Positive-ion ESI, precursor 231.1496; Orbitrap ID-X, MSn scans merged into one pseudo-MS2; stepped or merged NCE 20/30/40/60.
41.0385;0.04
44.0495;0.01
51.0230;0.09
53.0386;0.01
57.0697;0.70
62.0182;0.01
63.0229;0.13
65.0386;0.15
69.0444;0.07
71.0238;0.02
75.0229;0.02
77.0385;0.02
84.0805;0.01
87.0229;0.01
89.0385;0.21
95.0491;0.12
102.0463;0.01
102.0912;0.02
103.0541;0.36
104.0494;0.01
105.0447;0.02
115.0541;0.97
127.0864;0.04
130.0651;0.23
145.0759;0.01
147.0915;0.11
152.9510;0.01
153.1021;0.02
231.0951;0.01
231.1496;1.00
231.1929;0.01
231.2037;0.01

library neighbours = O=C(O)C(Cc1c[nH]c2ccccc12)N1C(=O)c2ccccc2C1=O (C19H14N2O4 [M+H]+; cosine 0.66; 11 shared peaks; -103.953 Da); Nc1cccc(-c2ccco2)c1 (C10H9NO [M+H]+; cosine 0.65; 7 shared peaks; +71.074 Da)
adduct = [M+H]+
neutral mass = 230.1419
candidate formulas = C14H18N2O (+1.8 ppm), C11H19FN2O2 (-3.2 ppm)
formula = C14H18N2O
precursor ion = C14H19N2O+
fragments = 130.0651 C9H8N+, 115.0541 C9H7+, 103.0541 C8H7+, 89.0385 C7H5+, 57.0697 C4H9+
groups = amide; benzene ring
smiles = CC(C)(C)C(=O)N1N=CCC1c1ccccc1
